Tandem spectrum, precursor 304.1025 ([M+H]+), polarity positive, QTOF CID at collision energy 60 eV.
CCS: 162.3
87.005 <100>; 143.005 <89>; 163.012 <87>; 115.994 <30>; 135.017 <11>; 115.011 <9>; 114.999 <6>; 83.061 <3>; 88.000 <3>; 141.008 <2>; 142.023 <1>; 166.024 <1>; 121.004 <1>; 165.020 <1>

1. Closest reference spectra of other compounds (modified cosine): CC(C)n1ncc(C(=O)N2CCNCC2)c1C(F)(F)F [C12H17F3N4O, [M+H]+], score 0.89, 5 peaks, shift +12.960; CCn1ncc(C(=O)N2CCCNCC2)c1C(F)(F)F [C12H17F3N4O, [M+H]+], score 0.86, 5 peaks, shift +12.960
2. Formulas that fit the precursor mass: C14H14FN5S (-0.6 ppm), C11H12F3N5O2 (+3.0 ppm), C8H19ClFN5O2S (+6.7 ppm), C16H17NO3S (+7.6 ppm); 40 CHNOPSFCl formulas within 10 ppm
3. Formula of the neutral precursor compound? C11H12F3N5O2
4. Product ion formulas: 135.017 C4H2F3N2+, 83.061 C4H7N2+
5. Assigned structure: CC(=O)NC(C)(C)c1noc(-c2[nH]ncc2C(F)(F)F)n1
6. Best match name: N-(2-{5-[4-(trifluoromethyl)-1H-pyrazol-5-yl]-1,2,4-oxadiazol-3-yl}propan-2-yl)acetamide
